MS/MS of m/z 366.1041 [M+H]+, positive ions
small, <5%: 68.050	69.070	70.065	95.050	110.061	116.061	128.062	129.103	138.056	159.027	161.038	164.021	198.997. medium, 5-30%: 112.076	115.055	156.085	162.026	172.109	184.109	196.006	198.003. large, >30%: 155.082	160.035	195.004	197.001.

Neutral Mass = 365.0965
Candidate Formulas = C14H15N5O7 (-0.9 ppm), C17H20ClN3O2S (+1.0 ppm), C22H17ClFNO (-4.0 ppm), C10H20ClF3N5O2P (-7.4 ppm), C11H20Cl2F3N5O (-7.9 ppm); 116 CHNOPSFCl formulas within 10 ppm
Formula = C17H20ClN3O2S
Fragments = 195.004 C10H8ClS+; 172.109 C7H14N3O2+; 160.035 C10H8S+; 155.082 C7H11N2O2+; 112.076 C6H10NO+
Smiles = Cc1c(CNC(=O)N2CCC(CC(N)=O)C2)sc2ccc(Cl)cc12
Instrument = Bruker timsTOF Pro 2
Collision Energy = 20/40/60 eV combined
Ccs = 183.4
